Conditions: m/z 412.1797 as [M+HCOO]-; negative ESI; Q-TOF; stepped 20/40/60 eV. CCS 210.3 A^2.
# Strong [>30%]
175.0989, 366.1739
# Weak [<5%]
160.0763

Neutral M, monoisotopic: 367.1808. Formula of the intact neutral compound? C20H22FN5O. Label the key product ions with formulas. 366.1739 C20H21FN5O-, 175.0989 C9H11N4-. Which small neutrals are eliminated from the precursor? CH2O2 (formic acid from the adduct) to 366.1739. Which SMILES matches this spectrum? CC(C)c1nnc2ccc(NC(=O)NC3CC(c4cccc(F)c4)C3)cn12. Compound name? 1-[3-(propan-2-yl)-[1,2,4]triazolo[4,3-a]pyridin-6-yl]-3-[(1r,3r)-3-(3-fluorophenyl)cyclobutyl]urea.
